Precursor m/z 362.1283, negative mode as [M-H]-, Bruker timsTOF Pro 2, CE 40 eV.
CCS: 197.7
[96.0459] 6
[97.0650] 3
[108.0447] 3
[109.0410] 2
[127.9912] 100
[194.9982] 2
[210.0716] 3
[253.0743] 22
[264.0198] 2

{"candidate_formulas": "C10H22N9O2PS (+0.3 ppm), C11H28Cl2N5O2P (-0.5 ppm), C18H22ClN3O3 (+1.7 ppm), C13H20ClF2N7O (-8.3 ppm); 86 CHNOPSFCl formulas within 10 ppm", "formula": "C18H22ClN3O3", "fragments": "253.0743 C12H14ClN2O2-; 127.9912 C5H3ClNO-; 96.0459 C5H6NO-", "smiles": "o1nc(C)c(CNC(=O)c2cnc(OC3CCCCC3)c(Cl)c2)c1C", "name": "5-chloro-6-(cyclohexyloxy)-N-[(3,5-dimethyl-1,2-oxazol-4-yl)methyl]pyridine-3-carboxamide"}
